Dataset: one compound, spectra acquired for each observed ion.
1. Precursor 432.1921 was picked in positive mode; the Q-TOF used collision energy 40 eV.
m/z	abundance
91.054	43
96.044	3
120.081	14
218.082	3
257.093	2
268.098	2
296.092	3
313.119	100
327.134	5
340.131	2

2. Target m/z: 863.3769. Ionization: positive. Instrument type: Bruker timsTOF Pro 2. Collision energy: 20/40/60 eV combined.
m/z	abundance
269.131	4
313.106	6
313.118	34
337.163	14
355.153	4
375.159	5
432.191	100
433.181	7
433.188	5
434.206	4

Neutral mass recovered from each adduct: 431.1848 from 432.1921 as [M+H]+, 431.1848 from 863.3769 as [2M+H]+.
Formula	C25H25N3O4
Fragments	from the [M+H]+ precursor, 327.134 C18H19N2O4+, 313.119 C17H17N2O4+, 296.092 C17H14NO4+, 120.081 C8H10N+, 91.054 C7H7+
Smiles	c1(OC)cc(C=Cc2nc3c(c(=O)[nH]2)CN(Cc2ccccc2)CC3)cc2c1OCCO2
